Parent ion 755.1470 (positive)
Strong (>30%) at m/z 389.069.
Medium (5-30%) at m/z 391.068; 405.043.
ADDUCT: [2M+Na]+
FORMULA: C18H14N4O3S
PRECURSOR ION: C36H28N8NaO6S2+
INSTRUMENT: Bruker timsTOF Pro 2
COLLISION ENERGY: 20/40/60 eV combined
CCS: 244.7
